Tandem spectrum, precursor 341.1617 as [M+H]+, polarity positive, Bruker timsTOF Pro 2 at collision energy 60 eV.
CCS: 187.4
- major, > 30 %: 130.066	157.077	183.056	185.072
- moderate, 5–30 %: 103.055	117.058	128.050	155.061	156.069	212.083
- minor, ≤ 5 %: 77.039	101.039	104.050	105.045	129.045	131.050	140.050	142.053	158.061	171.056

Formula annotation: C18H20N4O3. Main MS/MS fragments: 185.072 C11H9N2O+; 183.056 C11H7N2O+; 157.077 C10H9N2+; 155.061 C10H7N2+; 128.050 C9H6N+. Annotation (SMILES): O=C(CN1Cc2c(cnn2-c2ccccc2)C1=O)NC1CC(CO)C1.
